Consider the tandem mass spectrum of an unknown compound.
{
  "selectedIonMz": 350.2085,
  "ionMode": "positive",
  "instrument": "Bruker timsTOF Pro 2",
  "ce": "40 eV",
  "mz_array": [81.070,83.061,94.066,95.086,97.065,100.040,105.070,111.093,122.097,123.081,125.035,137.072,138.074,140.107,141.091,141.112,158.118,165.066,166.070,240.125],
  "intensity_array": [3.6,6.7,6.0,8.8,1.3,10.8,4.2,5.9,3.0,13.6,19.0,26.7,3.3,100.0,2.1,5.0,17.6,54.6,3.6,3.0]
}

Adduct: [M+H]+
Formula: C18H27N3O4
Smiles: O=C(O)CCC1CCCCN1C(=O)CCc1nc(C2CCCC2)no1
